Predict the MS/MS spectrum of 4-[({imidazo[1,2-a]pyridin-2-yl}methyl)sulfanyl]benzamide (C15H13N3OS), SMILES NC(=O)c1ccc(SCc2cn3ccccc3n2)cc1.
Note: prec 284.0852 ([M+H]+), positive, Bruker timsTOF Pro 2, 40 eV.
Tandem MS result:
strong (>30%): 131.061 [C8H7N2+] 132.069 [C8H8N2+]
medium (5-30%): 105.046
weak (<5%): 78.035
CCS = 160.7
